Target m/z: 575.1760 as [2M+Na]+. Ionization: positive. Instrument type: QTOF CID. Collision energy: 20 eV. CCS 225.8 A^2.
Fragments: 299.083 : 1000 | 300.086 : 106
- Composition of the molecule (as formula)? C14H16N2O2S
- Deduce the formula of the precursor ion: C28H32N4NaO4S2+
